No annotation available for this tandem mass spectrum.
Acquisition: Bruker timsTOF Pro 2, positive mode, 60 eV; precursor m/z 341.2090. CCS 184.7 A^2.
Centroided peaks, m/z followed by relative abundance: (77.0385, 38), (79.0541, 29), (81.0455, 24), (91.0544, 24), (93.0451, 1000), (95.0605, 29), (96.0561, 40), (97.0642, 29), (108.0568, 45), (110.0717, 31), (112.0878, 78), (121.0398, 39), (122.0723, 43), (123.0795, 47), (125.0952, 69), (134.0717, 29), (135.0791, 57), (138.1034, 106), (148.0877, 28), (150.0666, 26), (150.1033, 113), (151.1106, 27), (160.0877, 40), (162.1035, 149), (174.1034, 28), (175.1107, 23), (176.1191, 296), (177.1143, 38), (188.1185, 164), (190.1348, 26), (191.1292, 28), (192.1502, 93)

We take [M+H]+, so the intact neutral weighs 341.2090 - 1.0073 = 340.2017 Da.
Formula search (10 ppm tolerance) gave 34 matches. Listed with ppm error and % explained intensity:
C18H24N6O +1.7 ppm, 100%
C15H25FN6O2 -1.7 ppm, 100%
C17H28N2O5 +5.6 ppm, 100%
Equally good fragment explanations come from C18H24N6O and C17H28N2O5. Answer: C18H24N6O, with +1.7 ppm error and RDBE 10.
Explained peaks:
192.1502 C11H18N3+, loss of C7H7N3O
188.1185 C11H14N3+, loss of C7H11N3O
176.1191 C10H14N3+, loss of C8H11N3O
162.1035 C9H12N3+, loss of C9H13N3O
150.1033 C8H12N3+, loss of C10H13N3O
138.1034 C7H12N3+, loss of C11H13N3O
93.0451 C5H5N2+, loss of C13H20N4O
Structural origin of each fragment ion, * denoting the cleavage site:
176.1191 *C(c1nc(C(C)C)n[nH]1)C(*)C1CC1
138.1034 *CC(*)c1nc(C(C)C)n[nH]1
93.0451 *c1cnc(C)cn1
What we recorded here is 2-[(3R,4R)-3-cyclopropyl-4-[3-(propan-2-yl)-1H-1,2,4-triazol-5-yl]pyrrolidine-1-carbonyl]-5-methylpyrazine, with formula C18H24N6O and SMILES Cc1cnc(C(=O)N2CC(c3nc(C(C)C)n[nH]3)C(C3CC3)C2)cn1.
